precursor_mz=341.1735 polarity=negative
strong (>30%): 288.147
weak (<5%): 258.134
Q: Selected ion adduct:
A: [M-H]-
Q: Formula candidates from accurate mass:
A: C17H22N6O2 (+1.0 ppm), C14H28F2N2O3S (+5.6 ppm), C9H27ClN10S (-6.3 ppm), C10H27N6O5P (+8.0 ppm), C14H32ClN2O3P (-9.1 ppm); 44 CHNOPSFCl formulas within 10 ppm
Q: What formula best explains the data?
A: C17H22N6O2
Q: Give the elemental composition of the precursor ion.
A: C17H21N6O2-
Q: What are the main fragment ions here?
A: 288.147 C14H18N5O2-
Q: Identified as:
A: (2R,3R)-N-[1-(2-cyanoethyl)-5-methyl-1H-pyrazol-3-yl]-2-(1-methyl-1H-pyrazol-5-yl)oxane-3-carboxamide
Q: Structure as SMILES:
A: Cc1cc(NC(=O)C2CCCOC2c2ccnn2C)nn1CCC#N
Q: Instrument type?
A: Bruker timsTOF Pro 2
Q: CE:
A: 20 eV
Q: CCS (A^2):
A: 190.7
